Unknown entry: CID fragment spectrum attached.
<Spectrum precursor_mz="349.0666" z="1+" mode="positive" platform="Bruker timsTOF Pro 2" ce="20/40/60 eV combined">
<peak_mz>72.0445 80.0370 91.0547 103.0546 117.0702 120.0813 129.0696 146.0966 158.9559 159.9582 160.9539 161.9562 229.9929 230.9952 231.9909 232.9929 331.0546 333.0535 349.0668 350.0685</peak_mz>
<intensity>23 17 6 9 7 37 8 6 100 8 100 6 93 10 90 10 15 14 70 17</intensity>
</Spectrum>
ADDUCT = [M+H]+
FORMULA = C15H17BrN4O
SMILES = O=C(Cn1cc(Br)cn1)N1CCNCC1c1ccccc1
NAME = 2-(4-bromo-1H-pyrazol-1-yl)-1-(2-phenylpiperazin-1-yl)ethan-1-one
